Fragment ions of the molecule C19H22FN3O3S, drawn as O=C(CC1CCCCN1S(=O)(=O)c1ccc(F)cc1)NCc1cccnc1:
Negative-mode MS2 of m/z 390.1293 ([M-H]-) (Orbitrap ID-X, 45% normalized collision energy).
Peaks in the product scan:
Major (30-100%): m/z 158.991; 174.002; 256.079
Moderate (5-30%): m/z 95.029; 64.970; 110.040; 200.017; 63.962
Minor (0-5%): m/z 95.049
